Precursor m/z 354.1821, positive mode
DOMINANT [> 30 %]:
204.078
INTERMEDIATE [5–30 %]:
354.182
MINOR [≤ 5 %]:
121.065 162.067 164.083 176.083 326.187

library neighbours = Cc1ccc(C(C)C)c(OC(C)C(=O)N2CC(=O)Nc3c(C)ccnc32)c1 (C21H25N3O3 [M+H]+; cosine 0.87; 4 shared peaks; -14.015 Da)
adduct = [M+H]+
candidate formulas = C20H23N3O3 (+2.5 ppm), C18H25F2N3S (+3.1 ppm), C15H24ClN7O (+4.9 ppm); 45 CHNOPSFCl formulas within 10 ppm
formula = C20H23N3O3
fragments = 204.078 C10H10N3O2+, 164.083 C8H10N3O+, 162.067 C8H8N3O+
groups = amide, lactam, benzene ring, pyridine
name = 4-{2-[2-(butan-2-yl)phenoxy]acetyl}-8-methyl-1H,2H,3H,4H-pyrido[2,3-b]pyrazin-2-one
smiles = c1(OCC(=O)N2CC(=O)Nc3c(C)ccnc32)ccccc1C(C)CC
instrument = Bruker timsTOF Pro 2
collision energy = 20 eV
ccs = 187.1
